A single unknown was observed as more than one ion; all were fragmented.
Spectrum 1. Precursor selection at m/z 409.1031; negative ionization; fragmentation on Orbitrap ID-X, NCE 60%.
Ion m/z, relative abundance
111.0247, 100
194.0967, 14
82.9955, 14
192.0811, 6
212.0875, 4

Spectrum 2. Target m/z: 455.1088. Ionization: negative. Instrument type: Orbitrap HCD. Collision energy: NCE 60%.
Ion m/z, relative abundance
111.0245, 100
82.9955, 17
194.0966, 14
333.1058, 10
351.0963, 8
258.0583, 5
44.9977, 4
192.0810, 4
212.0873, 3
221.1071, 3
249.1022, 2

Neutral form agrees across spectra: 410.1104 from 409.1031 as [M-H]-; 410.1106 from 455.1088 as [M+HCOO]-.
Q: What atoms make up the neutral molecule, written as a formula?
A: C22H19FN2O3S
Q: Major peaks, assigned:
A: from the [M-H]- precursor, 212.0875 C14H11FN-, 194.0967 C14H12N-, 192.0811 C14H10N-, 111.0247 C6H4FO-, 82.9955 C4H3S-
Q: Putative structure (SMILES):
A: s1cccc1C(=O)N1CCc2ccc(NC(=O)COc3ccccc3F)cc2C1
